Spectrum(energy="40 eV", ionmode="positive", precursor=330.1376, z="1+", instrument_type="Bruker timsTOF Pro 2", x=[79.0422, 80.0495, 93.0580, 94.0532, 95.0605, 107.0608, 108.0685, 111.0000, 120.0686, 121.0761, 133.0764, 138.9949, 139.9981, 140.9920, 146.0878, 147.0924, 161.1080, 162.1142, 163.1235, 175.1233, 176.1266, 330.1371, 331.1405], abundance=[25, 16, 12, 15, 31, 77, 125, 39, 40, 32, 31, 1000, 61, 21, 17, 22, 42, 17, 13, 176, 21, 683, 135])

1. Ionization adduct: [M+H]+
2. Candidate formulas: C15H23NO5S (+1.9 ppm), C18H20ClN3O (+2.5 ppm), C17H25Cl2NO (-3.0 ppm), C13H17F6N3 (-7.1 ppm), C12H19N5O6 (-9.8 ppm); 45 CHNOPSFCl formulas within 10 ppm
3. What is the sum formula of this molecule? C18H20ClN3O
4. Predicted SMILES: O=C(NCC1CCN(c2ccncc2)CC1)c1ccccc1Cl
5. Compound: 2-chloro-N-{[1-(pyridin-4-yl)piperidin-4-yl]methyl}benzamide
